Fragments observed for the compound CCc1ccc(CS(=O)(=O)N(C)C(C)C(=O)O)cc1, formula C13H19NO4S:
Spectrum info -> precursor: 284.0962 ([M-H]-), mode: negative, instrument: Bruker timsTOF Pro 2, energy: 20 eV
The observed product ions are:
n | m/e | RelativeIntensity
1 | 102.0567 | 100
2 | 284.0969 | 24
3 | 183.0487 | 12
4 | 212.0751 | 7
5 | 63.9636 | 4
6 | 79.9580 | 3
7 | 163.0769 | 2
Ion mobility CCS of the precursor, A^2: 167.5
